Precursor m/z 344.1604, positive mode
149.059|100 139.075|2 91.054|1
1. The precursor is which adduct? [M+H]+
2. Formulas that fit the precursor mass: C18H21N3O4 (-0.2 ppm), C13H24F3N3O2S (-2.9 ppm), C13H21F4N3O3 (+3.6 ppm); 27 CHNOPSFCl formulas within 5 ppm
3. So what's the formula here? C18H21N3O4
4. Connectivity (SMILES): COc1cc(C(=O)N2CCN(C(=O)c3ncoc3C)CC2)ccc1C
5. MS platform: Orbitrap ID-X
6. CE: 30% (normalized)
